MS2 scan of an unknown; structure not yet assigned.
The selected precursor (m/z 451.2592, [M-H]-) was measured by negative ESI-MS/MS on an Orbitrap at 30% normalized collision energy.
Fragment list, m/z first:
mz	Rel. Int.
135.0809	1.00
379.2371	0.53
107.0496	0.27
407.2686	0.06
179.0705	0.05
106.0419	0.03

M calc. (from [M-H]-): 451.2592 + 1.0073 = 452.2665 Da
Got 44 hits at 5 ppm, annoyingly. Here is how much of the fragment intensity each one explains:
C21H37N6O3P 0.0 ppm, 97%
C23H40F3O3P -0.5 ppm, 100%
C17H34F2N8O4 -1.4 ppm, 100%
C27H36N2O4 -2.3 ppm, 100%
C18H38FN6O4P -2.5 ppm, 100%
Tie-break: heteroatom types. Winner C27H36N2O4 (-2.3 ppm, RDBE 11); runner-up C23H40F3O3P needs more element kinds.
Going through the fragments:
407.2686 C26H35N2O2-, loss of carbon dioxide (CO2)
379.2371 C24H31N2O2-, loss of C3H4O2
179.0705 C10H11O3-, loss of C17H24N2O
135.0809 C9H11O-, loss of C18H24N2O3
107.0496 C7H7O-, loss of C20H28N2O3
Fragment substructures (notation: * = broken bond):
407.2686 *c1ccc(CC(=O)NC(CC(C)C)c2ccccc2N2CCCCC2)cc1OCC
379.2371 *Oc1cc(CC(=O)NC(CC(C)C)c2ccccc2N2CCCCC2)ccc1*
179.0705 *Cc1ccc(C(=O)O)c(OCC)c1
135.0809 *Cc1ccc(*)c(OCC)c1
Compound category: Piperidines / Phenylpiperidines
Known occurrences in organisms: Salvia regla
What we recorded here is Repaglinide, with formula C27H36N2O4 and SMILES CCOc1cc(CC(=O)NC(CC(C)C)c2ccccc2N2CCCCC2)ccc1C(=O)O.
